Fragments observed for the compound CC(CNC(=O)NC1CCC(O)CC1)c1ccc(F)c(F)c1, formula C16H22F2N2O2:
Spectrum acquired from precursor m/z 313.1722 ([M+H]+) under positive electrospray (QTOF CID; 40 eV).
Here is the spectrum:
large (30-100%) | 127.036
medium (5-30%) | 81.070 155.068
small (0-5%) | 79.055 98.097
CCS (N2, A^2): 174.0
